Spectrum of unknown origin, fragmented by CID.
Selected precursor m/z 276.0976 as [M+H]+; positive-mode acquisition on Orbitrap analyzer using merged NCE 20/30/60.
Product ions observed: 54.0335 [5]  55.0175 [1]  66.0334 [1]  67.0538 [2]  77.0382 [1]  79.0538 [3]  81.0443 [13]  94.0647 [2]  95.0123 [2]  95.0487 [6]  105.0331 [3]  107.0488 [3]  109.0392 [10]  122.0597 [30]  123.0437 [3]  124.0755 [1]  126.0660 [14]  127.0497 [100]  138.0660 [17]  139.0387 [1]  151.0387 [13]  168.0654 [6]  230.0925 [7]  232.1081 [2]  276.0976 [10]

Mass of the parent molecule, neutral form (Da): 275.0906. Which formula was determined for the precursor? C13H14N3O4+. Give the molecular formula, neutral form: C13H13N3O4. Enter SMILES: C1CN(C(=O)c2cnc(C)[nH]2)C(C(=O)O)c2ccoc21.
